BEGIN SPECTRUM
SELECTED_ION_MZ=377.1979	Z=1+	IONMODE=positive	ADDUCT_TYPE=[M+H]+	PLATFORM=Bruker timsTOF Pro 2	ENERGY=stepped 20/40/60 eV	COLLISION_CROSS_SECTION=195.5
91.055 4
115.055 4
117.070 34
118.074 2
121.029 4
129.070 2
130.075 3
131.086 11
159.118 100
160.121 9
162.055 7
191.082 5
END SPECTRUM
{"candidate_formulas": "C22H24N4O2 (+1.9 ppm), C18H29FO7 (+2.4 ppm), C16H32ClF3N2S (-5.5 ppm), C18H20N10 (+9.0 ppm); 70 CHNOPSFCl formulas within 10 ppm", "formula": "C22H24N4O2", "precursor_ion": "C22H25N4O2+", "smiles": "CC(NC(=O)CCn1nnc2ccccc2c1=O)c1ccc2c(c1)CCCC2", "name": "3-(4-oxo-3,4-dihydro-1,2,3-benzotriazin-3-yl)-N-[1-(5,6,7,8-tetrahydronaphthalen-2-yl)ethyl]propanamide"}
